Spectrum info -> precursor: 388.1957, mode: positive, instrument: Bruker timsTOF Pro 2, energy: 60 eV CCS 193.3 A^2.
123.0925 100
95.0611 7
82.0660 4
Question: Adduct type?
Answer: [M+H]+
Question: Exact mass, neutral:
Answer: 387.1882
Question: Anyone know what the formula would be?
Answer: C17H24F3N5O2
Question: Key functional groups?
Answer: methoxy, tertiary amine, piperidine, pyrazole, trifluoromethyl
Question: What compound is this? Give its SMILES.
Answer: CCc1nn(C)cc1CN1CCC(OC)(c2nc(CC(F)(F)F)no2)CC1
